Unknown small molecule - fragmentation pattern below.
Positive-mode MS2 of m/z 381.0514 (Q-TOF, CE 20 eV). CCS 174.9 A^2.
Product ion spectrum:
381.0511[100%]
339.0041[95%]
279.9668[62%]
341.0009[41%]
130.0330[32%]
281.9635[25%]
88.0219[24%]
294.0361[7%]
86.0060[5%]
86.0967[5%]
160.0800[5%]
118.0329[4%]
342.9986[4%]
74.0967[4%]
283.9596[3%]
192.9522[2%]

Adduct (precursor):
[M+H]+
Write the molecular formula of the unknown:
C14H18ClFN2O3S2
Predicted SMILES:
CC(C)N(C)C(=O)C1CSCN1S(=O)(=O)c1cc(F)ccc1Cl
